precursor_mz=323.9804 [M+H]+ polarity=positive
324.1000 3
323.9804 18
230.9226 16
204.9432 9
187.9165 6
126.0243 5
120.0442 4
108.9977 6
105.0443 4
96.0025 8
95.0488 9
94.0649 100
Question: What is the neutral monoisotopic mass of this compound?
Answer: 322.9728
Question: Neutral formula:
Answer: C12H10BrN3OS
Question: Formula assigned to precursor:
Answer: C12H11BrN3OS+
Question: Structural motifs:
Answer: urea, benzene ring, thiophene, aryl bromide
Question: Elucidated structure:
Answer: N(=Cc1ccc(Br)s1)NC(=O)Nc1ccccc1
Question: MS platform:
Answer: Orbitrap ID-X
Question: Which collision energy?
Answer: stepped or merged NCE 20/30/60
